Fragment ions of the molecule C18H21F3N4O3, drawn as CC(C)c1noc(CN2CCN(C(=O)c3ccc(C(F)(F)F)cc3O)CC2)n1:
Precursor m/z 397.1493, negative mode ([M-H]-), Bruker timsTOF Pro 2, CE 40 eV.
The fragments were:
285.0857 100 C13H12F3N2O2-
273.0851 9
267.0755 2 C13H10F3N2O-
232.0589 3 C10H9F3NO2-
230.0434 20 C10H7F3NO2-
227.0442 3 C10H6F3N2O-
217.0343 3
204.0275 25 C8H5F3NO2-
186.0166 3
174.0298 4 C8H4N3O2-
161.0222 37 C7H4F3O-
160.0141 4
CCS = 198.9
